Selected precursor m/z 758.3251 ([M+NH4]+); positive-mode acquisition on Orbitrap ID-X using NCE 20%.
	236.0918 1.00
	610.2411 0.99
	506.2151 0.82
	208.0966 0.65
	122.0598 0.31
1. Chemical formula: C37H48N4O8S2
2. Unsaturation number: 16
3. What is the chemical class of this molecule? Carboxylic acids and derivatives / Amino acids, peptides, and analogues
4. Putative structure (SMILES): S1(=O)(=O)NC(CCCC)(CCCC)CN(c2ccccc2)c2cc(SC)c(OCC(=O)NC(C(=O)NC(CC)C(=O)O)c3ccc(O)cc3)cc21
5. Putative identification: Odevixibat
